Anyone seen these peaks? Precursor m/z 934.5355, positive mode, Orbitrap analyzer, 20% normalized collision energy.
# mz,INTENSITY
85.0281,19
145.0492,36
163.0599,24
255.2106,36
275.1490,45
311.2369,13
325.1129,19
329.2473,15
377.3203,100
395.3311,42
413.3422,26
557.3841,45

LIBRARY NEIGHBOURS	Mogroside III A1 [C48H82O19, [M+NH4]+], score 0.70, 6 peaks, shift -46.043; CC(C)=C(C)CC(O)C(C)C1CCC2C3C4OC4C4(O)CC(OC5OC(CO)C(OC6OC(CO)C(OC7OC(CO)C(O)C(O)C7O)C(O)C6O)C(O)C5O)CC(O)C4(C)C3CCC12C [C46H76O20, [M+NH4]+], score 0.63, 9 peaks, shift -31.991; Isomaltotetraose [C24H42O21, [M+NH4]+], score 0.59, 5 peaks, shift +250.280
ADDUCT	[M+NH4]+
FORMULA	C46H76O18
PRECURSOR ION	C46H80NO18+
CLASS	Steroidal glycosides
NAME	challenge-130
SMILES	OC1C(OC2CC3=CCC4C5CCC(C(C)C(CC(C)=C(C)C)OC6OC(CO)C(O)C(O)C6O)C5(C)CCC4C3(C)C(O)C2)OC(COC2OC(CO)C(O)C(O)C2O)C(O)C1O
